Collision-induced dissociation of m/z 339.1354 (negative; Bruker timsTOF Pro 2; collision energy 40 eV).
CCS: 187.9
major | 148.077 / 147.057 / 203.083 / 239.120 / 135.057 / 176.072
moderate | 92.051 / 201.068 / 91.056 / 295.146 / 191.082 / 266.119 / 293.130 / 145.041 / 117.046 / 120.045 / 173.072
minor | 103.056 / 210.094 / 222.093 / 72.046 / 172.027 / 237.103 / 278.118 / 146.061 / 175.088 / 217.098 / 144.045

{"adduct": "[M-H]-", "candidate_formulas": "C19H20N2O4 (+1.1 ppm), C15H27F2O2PS (-3.1 ppm), C14H18F2N6O2 (-9.6 ppm); 62 CHNOPSFCl formulas within 10 ppm", "formula": "C19H20N2O4", "name": "3-phenyl-2-[(3-propanamidophenyl)formamido]propanoic acid", "smiles": "CCC(=O)Nc1cccc(C(=O)NC(Cc2ccccc2)C(=O)O)c1"}
